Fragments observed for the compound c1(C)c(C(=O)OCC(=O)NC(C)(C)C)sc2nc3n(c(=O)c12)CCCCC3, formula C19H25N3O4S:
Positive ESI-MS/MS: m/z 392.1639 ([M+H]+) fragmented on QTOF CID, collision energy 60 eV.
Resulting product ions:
HIGH [above 30% of base peak]: 184.007 / 279.080 [C13H15N2O3S+]. MID [5-30%]: 96.082 [C6H10N+] / 196.007 / 223.018 / 224.025 / 225.032 / 237.033.
Ion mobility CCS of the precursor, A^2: 204.7
